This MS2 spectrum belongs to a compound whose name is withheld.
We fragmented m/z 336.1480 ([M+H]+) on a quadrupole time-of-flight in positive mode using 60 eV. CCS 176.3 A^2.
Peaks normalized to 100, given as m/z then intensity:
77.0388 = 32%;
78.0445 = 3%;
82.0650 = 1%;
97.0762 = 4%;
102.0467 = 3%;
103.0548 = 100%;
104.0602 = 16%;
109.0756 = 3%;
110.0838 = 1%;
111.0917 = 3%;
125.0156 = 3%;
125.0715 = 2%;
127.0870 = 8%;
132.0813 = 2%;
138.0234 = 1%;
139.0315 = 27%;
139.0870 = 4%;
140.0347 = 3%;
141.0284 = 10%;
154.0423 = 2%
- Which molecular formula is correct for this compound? C17H22ClN3O2
- Enter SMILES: Cc1nn(C)c(C)c1OCC(=O)N(C)C(C)c1ccc(Cl)cc1
- Title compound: N-[1-(4-chlorophenyl)ethyl]-N-methyl-2-[(1,3,5-trimethyl-1H-pyrazol-4-yl)oxy]acetamide
